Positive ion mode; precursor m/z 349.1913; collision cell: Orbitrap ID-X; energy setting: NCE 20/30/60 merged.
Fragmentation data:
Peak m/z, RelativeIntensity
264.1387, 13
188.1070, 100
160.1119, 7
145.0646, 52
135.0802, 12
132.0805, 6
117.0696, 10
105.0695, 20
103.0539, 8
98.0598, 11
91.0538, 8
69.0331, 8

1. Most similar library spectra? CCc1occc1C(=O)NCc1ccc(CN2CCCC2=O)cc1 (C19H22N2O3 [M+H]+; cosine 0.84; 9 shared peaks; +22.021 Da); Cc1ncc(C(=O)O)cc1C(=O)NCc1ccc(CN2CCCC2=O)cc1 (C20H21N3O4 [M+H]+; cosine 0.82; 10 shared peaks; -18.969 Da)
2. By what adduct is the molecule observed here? [M+H]+
3. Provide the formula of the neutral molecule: C22H24N2O2
4. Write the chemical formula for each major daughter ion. 264.1387 C18H18NO+; 188.1070 C12H14NO+; 145.0646 C10H9O+; 117.0696 C9H9+; 105.0695 C8H9+; 98.0598 C5H8NO+; 91.0538 C7H7+; 69.0331 C4H5O+
5. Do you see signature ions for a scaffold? 91.0538 = benzyl/tropylium
6. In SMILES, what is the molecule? O=C(NCc1ccc(CN2CCCC2=O)cc1)c1cccc2c1CCC2
